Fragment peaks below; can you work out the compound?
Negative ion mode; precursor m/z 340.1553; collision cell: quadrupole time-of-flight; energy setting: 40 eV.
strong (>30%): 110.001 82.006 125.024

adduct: [M-H]-
formula: C20H23NO4
smiles: COc1coc(C(=O)NCC2(c3ccc(C)c(C)c3)CCC2)cc1=O
